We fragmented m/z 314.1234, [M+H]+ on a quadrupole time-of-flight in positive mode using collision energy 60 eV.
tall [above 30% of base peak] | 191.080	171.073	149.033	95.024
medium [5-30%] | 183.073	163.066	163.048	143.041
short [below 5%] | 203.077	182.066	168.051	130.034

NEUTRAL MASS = 313.1150
PRECURSOR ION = C13H15F3N5O+
FRAGMENTS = 191.080 C8H10F3N2+, 171.073 C8H9F2N2+, 149.033 C5H4F3N2+, 143.041 C6H5F2N2+, 95.024 C4H3N2O+
FORMULA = C13H14F3N5O
RDBE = 8
SMILES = O=C(c1cc[nH]n1)N1CCCC(c2ncc(C(F)(F)F)[nH]2)C1
NAME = 1-(1H-pyrazole-3-carbonyl)-3-[5-(trifluoromethyl)-1H-imidazol-2-yl]piperidine
